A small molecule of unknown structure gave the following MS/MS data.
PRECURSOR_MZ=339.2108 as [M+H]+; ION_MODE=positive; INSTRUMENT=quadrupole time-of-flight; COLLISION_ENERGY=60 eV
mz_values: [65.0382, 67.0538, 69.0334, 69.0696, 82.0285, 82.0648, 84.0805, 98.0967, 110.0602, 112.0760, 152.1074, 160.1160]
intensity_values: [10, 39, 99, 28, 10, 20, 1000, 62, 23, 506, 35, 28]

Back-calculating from [M+H]+, 339.2108 - 1.0073 yields a neutral mass of 338.2035 Da.
The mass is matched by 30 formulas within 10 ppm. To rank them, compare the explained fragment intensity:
C18H30N2O2S +2.1 ppm, 100%
C11H27FN8OS +6.7 ppm, 100%
C13H28F2N6S -8.6 ppm, 100%
C16H24F2N6 +1.4 ppm, 98%
Both C18H30N2O2S and C13H28F2N6S annotate the same product ions, yet the formula is C18H30N2O2S (+2.1 ppm, RDBE 5).
Subformula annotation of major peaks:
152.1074 C9H14NO+, loss of C9H17NOS
112.0760 C6H10NO+, loss of C12H21NOS
98.0967 C6H12N+, loss of C12H19NO2S
84.0805 C5H10N+, loss of C13H21NO2S; tetrahydropyridinium (piperidine type)
69.0334 C4H5O+, loss of C14H26N2OS
67.0538 C5H7+, loss of C13H24N2O2S
Identified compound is 1-cyclopropanecarbonyl-N-[3-(ethylsulfanyl)cyclopentyl]-N-methylpiperidine-3-carboxamide; C18H30N2O2S; CCSC1CCC(N(C)C(=O)C2CCCN(C(=O)C3CC3)C2)C1
Stereochemistry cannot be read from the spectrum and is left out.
